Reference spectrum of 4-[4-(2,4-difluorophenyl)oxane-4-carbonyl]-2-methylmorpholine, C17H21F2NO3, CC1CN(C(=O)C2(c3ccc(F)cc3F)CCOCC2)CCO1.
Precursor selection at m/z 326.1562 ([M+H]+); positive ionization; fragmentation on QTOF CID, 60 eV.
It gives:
Intense (>30%) at m/z 127.0359 [C7H5F2+].
Moderate (5-30%) at m/z 119.0299 / 121.0455 / 133.0456 / 139.0361 [C8H5F2+] / 141.0519 [C8H7F2+] / 151.0363 [C9H5F2+] / 152.0426 [C9H6F2+] / 153.0519 [C9H7F2+] / 164.0443 [C10H6F2+] / 167.0674 [C10H9F2+].
Faint (<5%) at m/z 101.0206 / 101.0387 / 147.0613.
